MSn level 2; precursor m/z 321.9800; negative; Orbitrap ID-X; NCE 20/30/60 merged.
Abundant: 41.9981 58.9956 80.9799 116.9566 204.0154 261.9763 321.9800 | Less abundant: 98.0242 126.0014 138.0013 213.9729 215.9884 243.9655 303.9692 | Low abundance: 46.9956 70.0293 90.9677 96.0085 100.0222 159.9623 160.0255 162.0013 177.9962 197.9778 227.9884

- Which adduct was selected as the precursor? [M-H]-
- Give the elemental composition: C11H14ClNO2S3
- Give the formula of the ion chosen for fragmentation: C11H13ClNO2S3-
- Which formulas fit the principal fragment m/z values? 261.9763 C9H9ClNO2S2-, 204.0154 C7H10NO2S2-, 116.9566 C4H2ClS-, 80.9799 C4HS-, 41.9981 CNO-
- Any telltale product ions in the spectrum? 41.9981 = cyanate
- Please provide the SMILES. O=C(NCC1(O)CSCCSC1)c1ccc(Cl)s1
